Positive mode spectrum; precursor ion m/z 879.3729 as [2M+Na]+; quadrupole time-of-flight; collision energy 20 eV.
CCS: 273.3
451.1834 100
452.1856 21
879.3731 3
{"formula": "C21H27F3N2O4"}
